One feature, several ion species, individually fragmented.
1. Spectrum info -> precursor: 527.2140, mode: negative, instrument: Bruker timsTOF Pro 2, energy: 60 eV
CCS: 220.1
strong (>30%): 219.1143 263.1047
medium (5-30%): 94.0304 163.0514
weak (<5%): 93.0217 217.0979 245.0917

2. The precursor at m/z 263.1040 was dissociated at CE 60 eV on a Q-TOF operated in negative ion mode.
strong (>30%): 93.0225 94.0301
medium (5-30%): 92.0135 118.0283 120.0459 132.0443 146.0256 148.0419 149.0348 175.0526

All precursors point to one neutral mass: 264.1106 from 527.2140 as [2M-H]-; 264.1113 from 263.1040 as [M-H]-.
1. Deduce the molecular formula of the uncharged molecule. C13H16N2O4
2. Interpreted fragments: from the [M-H]- precursor, 149.0348 C7H5N2O2-; 120.0459 C7H6NO-; 94.0301 C5H4NO-; 93.0225 C5H3NO-; 92.0135 C5H2NO-
3. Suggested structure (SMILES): CC1CC(C(=O)O)CCN1C(=O)c1cncc(O)c1
